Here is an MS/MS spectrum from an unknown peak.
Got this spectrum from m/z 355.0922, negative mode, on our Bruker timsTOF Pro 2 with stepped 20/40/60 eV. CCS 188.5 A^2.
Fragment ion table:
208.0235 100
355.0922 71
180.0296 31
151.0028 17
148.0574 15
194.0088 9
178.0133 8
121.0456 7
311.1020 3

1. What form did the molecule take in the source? [M-H]-
2. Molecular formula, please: C19H17FN2O2S
3. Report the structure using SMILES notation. c1(CC)ccc(NC(=O)Cn2c(-c3cccc(F)c3)csc2=O)cc1
